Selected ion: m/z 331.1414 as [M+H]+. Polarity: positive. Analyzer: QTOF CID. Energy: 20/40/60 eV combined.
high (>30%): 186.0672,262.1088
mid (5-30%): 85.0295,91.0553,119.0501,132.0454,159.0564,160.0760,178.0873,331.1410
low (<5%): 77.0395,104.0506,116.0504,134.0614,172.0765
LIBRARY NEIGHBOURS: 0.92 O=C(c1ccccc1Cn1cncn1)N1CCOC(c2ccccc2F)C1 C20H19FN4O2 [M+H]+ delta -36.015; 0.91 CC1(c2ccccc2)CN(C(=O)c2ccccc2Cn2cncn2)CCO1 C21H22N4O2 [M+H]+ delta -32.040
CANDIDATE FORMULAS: C19H17F3N2 (-0.8 ppm), C10H24Cl2N6O2 (+1.0 ppm), C16H18N4O4 (+4.0 ppm); 57 CHNOPSFCl formulas within 10 ppm
FORMULA: C16H18N4O4
FRAGMENTS: 262.1088 C14H16NO4+; 186.0672 C10H8N3O+; 160.0760 C10H10NO+
DIAGNOSTIC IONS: 91.0553 = benzyl/tropylium
RDBE: 10
SMILES: O=C(O)CC1CN(C(=O)c2ccccc2Cn2cncn2)CCO1
